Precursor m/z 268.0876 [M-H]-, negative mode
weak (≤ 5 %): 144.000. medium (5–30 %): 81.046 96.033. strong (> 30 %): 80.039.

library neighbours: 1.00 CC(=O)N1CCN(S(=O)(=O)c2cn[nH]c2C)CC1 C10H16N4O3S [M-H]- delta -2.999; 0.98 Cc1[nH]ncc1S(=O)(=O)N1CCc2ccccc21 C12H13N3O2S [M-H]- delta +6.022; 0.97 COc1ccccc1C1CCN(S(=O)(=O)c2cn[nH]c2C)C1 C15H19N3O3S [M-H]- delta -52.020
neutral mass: 269.0946
candidate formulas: C11H21Cl2NO2 (-0.2 ppm), C10H15N5O2S (+0.9 ppm), C9H17ClFN3O3 (+2.3 ppm), C10H12FN5O3 (+9.1 ppm); 21 CHNOPSFCl formulas within 10 ppm
formula: C10H15N5O2S
fragments: 81.046 C4H5N2-, 80.039 C4H4N2-
rdbe: 6
smiles: Cc1[nH]ncc1S(=O)(=O)N(C)Cc1cnn(C)c1
instrument: Bruker timsTOF Pro 2
collision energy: 60 eV
ccs: 154.1
